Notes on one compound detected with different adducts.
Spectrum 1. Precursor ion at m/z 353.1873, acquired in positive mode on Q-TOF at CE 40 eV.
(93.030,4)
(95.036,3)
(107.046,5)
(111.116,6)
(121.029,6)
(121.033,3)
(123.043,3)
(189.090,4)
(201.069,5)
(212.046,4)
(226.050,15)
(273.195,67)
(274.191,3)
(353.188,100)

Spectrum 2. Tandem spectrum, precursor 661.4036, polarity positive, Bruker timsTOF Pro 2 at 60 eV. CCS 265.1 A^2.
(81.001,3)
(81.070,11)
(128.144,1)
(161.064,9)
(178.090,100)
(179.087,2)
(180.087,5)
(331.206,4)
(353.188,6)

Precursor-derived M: 330.1981 from 353.1873 as [M+Na]+; 330.1982 from 661.4036 as [2M+H]+.
{"formula": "C16H30N2O3S", "fragments": "from the [2M+H]+ precursor, 178.090 C7H16NO2S+; 161.064 C7H13O2S+; 81.070 C6H9+; 81.001 CH5O2S+", "smiles": "CC1CCC(NC(=O)NC2CCC(S(C)(=O)=O)CC2)CC1C"}
